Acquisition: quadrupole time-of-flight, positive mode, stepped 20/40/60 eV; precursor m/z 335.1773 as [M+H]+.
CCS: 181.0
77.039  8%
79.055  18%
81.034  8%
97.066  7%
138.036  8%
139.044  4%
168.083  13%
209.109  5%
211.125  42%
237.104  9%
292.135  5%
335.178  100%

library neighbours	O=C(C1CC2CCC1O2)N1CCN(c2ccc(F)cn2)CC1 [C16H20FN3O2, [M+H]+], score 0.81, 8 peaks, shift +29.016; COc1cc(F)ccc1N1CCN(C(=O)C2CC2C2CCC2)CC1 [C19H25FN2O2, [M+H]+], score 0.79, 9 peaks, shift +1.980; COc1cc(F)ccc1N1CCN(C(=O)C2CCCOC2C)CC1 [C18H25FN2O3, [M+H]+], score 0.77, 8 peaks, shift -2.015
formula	C18H23FN2O3
groups	amide, methoxy, aniline nitrogen, benzene ring, piperazine, aryl fluoride
smiles	COc1cc(F)ccc1N1CCN(C(=O)C2CC3CCC2O3)CC1
